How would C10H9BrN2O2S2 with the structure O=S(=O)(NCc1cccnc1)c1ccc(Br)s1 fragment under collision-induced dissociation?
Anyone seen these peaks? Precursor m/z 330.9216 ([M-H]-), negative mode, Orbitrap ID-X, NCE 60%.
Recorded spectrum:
{63.9618|2, 64.9696|17, 78.9182|38, 80.9797|100, 94.9828|6, 160.9056|6}
